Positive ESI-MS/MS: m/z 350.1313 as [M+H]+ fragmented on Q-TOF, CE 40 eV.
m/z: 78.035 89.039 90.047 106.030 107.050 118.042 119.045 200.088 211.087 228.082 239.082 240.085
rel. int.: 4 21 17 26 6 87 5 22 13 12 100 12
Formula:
C20H16FN3O2
Anyone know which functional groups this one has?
amide, benzene ring, pyridine, aryl fluoride
Which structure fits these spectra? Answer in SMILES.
c1cnccc1C(=O)NCc1ccc(C(=O)Nc2ccc(F)cc2)cc1
